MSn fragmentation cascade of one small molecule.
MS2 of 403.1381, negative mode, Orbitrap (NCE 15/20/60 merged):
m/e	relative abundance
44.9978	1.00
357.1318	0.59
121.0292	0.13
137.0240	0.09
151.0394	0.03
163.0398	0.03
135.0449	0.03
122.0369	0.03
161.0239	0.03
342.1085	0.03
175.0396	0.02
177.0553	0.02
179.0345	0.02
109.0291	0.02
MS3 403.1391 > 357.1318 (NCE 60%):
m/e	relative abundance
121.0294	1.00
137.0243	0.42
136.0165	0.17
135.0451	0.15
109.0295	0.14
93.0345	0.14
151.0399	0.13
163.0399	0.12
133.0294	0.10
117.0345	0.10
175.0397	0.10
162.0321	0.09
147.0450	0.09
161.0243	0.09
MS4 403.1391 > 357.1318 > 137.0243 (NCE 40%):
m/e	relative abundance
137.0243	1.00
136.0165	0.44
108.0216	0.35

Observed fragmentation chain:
C21H23O8- -(CH2O2)-> C20H21O6- -(C13H16O3)-> C7H5O3-
Adduct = [M+HCOO]-
Formula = C20H22O6
Class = Lignans, neolignans and related compounds > Furanoid lignans
Smiles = COc1ccc(C2OCC3C(c4ccc(OC)c(O)c4)OCC23)cc1O
Name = Clemaphenol A
